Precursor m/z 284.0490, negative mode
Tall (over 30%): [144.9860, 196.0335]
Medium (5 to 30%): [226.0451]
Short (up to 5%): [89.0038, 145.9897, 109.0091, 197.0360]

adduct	[M-H]-
formula	C13H13ClFNO3
fragments	226.0451 C11H10ClFNO-, 196.0335 C10H8ClFN-, 144.9860 C6H3ClFO-
smiles	O=C(COc1ccc(Cl)c(F)c1)NC1C2COCC21
instrument	Bruker timsTOF Pro 2
collision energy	stepped 20/40/60 eV
ccs	165.2
